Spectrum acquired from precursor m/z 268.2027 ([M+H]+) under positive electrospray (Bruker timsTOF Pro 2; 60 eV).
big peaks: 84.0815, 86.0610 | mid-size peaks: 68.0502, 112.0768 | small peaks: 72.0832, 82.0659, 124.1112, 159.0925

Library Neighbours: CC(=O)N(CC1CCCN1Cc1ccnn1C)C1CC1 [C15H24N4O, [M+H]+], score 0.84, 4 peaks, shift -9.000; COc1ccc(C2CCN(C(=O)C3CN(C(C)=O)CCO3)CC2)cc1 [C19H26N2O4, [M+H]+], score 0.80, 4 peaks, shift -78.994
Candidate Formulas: C7H25N9S (+0.2 ppm), C11H26FN3O3 (-1.5 ppm), C14H25N3O2 (+2.8 ppm), C9H26ClN7 (+6.0 ppm), C7H22FN9O (+8.6 ppm)
Formula: C14H25N3O2
Fragments: 112.0768 C6H10NO+; 86.0610 C4H8NO+; 84.0815 C5H10N+; 68.0502 C4H6N+
Diagnostic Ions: 84.0815 = tetrahydropyridinium (piperidine type)
Smiles: O=C(C1CC(O)CN1)N1CCCC(N2CCCC2)C1
